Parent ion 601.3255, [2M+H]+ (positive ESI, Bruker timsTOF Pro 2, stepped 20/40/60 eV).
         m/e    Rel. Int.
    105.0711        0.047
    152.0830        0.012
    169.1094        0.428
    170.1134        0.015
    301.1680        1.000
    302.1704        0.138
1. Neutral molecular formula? C16H20N4O2
2. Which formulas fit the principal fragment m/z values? 169.1094 C7H13N4O+; 105.0711 C8H9+
3. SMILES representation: O=C(CCc1ccccc1)N1CCC(c2nc(=O)[nH][nH]2)CC1
